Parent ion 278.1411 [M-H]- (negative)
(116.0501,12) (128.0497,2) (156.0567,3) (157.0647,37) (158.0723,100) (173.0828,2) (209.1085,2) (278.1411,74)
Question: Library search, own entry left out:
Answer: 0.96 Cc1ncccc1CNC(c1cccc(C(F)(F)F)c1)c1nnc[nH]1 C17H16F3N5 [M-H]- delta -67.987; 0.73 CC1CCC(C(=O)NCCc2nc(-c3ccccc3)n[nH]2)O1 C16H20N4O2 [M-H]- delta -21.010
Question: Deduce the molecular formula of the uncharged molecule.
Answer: C16H17N5
Question: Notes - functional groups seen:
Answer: secondary amine; benzene ring; pyridine
Question: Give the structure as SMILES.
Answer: Cc1ncccc1CNC(c1ccccc1)c1nnc[nH]1
Question: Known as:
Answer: [(2-methylpyridin-3-yl)methyl][phenyl(4H-1,2,4-triazol-3-yl)methyl]amine
Question: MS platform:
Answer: Bruker timsTOF Pro 2
Question: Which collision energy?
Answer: 20/40/60 eV combined
Question: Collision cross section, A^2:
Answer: 170.4
